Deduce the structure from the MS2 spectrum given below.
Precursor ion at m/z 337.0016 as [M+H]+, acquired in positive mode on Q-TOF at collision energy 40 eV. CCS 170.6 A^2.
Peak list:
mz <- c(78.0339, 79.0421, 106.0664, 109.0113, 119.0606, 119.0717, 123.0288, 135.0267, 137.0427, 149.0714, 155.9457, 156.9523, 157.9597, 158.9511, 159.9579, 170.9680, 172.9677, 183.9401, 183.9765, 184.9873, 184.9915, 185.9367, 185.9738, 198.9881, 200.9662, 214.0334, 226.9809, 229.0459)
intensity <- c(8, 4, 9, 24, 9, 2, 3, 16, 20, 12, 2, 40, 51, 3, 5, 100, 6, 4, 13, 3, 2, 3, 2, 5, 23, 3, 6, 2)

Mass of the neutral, [M+H]+ basis: 337.0016 - 1.0073 = 335.9943 Da
Elemental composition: C14H13BrN2OS, +3.4 ppm, RDBE 9.
Which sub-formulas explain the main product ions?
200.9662 C6H6BrN2O+, loss of C8H8S
157.9597 C5H5BrN+, loss of C9H9NOS
156.9523 C5H4BrN+, loss of C9H10NOS
149.0714 C8H9N2O+, loss of C6H5BrS
137.0427 C8H9S+, loss of C6H5BrN2O
135.0267 C8H7S+, loss of C6H7BrN2O
109.0113 C6H5S+, loss of C8H9BrN2O
These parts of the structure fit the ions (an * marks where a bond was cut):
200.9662 *NC(=O)c1ccncc1Br
157.9597 *c1ccncc1Br
156.9523 *c1ccncc1Br
149.0714 *CCNC(=O)c1ccncc1*
All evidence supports C14H13BrN2OS with the connectivity c1(Br)cnccc1C(=O)NCCSc1ccccc1.
